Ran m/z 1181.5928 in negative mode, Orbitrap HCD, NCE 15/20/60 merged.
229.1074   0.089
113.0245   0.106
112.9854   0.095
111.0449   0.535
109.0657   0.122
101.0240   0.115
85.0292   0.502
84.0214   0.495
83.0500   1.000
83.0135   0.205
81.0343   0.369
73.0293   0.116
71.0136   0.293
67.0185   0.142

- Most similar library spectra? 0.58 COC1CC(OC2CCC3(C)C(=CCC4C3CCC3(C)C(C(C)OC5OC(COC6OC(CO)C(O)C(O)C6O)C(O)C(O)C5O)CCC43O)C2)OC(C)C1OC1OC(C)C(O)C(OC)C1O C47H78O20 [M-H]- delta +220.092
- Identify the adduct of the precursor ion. [M+HCOO]-
- Exact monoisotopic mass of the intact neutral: 1136.5979
- Suggest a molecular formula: C55H92O24
- Annotate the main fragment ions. 85.0292 C4H5O2-; 84.0214 C4H4O2-; 83.0500 C5H7O-; 83.0135 C4H3O2-; 71.0136 C3H3O2-
- What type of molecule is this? Lipids and lipid-like molecules > Steroids and steroid derivatives > Steroidal glycosides
- NP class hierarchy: Terpenoids; Steroids
- Which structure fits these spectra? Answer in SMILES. COC1CC(OC2CCC3(C)C(=CCC4(O)C3C(O)C(O)C3(C)C(C(C)O)CCC43O)C2)OC(C)C1OC1CC(OC)C(OC2CC(OC)C(OC3OC(C)C(OC4OC(CO)C(O)C(O)C4O)C(OC)C3O)C(C)O2)C(C)O1
